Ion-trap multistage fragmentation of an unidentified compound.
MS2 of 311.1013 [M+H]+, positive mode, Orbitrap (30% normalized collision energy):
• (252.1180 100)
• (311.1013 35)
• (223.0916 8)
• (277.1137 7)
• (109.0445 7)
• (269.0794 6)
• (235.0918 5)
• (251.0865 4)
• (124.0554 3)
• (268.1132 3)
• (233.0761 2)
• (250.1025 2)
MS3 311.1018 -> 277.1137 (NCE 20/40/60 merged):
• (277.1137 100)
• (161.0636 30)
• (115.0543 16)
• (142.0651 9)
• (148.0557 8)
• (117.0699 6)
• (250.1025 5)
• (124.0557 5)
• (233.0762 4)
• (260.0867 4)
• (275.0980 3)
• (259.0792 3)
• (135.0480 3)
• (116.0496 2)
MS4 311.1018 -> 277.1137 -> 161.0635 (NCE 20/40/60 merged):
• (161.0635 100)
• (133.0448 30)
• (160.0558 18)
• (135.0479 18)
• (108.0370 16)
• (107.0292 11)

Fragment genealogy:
C18H16FN2S+ -(H2S)-> C18H14FN2+ -(C8H6N)-> C10H8FN+
State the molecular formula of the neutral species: C18H15FN2S. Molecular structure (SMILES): Fc1ccc(C2NC(=S)NC3=C2CCc2ccccc23)cc1.
